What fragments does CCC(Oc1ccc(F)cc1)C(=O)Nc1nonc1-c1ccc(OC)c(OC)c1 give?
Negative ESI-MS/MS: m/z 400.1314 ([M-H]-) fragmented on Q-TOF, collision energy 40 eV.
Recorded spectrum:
81.046:2 91.019:3[C6H3O-] 109.041:6 111.025:100[C6H4FO-] 125.036:11 135.036:5 221.073:9
Collision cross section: 188.1
